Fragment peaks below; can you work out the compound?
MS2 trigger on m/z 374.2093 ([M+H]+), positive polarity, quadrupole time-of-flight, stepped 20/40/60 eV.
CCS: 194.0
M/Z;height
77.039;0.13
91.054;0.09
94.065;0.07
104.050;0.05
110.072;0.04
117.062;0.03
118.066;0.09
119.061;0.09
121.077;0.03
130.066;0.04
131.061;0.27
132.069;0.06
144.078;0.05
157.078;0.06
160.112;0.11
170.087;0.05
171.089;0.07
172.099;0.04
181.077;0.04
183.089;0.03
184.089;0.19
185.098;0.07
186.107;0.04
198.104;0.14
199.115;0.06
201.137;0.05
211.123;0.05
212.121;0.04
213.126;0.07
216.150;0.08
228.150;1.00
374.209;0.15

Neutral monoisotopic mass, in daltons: 373.2015
Report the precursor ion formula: C21H24N7+
Which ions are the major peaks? 228.150 C14H18N3+; 216.150 C13H18N3+; 213.126 C13H15N3+; 198.104 C12H12N3+; 184.089 C11H10N3+; 119.061 C7H7N2+; 91.054 C7H7+; 77.039 C6H5+
What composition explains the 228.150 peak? C14H18N3+
The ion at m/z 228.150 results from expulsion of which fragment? C7H6N4
Peaks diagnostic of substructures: 77.039 = phenyl
Composition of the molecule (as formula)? C21H23N7
Total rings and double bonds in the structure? 14
What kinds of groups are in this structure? aniline nitrogen, benzene ring, pyrazole
Give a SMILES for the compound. c1ccc(C)c(-n2ncc(NCc3nnnn3-c3ccccc3)c2CCC)c1
Chemical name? 1-(2-methylphenyl)-N-[(1-phenyl-1H-1,2,3,4-tetrazol-5-yl)methyl]-5-propyl-1H-pyrazol-4-amine
